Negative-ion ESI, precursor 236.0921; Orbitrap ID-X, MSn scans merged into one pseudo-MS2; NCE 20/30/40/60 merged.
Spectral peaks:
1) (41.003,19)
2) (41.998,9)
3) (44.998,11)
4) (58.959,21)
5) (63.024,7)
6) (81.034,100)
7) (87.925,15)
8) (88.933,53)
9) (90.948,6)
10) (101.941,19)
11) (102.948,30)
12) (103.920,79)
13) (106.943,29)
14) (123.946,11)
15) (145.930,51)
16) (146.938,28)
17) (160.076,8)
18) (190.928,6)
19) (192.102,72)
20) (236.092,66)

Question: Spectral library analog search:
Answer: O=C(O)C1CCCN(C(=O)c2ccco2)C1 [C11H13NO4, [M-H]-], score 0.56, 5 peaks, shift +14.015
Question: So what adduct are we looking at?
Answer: [M-H]-
Question: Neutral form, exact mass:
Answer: 237.1001
Question: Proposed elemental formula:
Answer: C12H15NO4
Question: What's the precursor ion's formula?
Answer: C12H14NO4-
Question: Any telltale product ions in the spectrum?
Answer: 41.998 = cyanate
Question: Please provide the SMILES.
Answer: Cc1ccc(C(=O)N2CCC(C)(C(=O)O)C2)o1
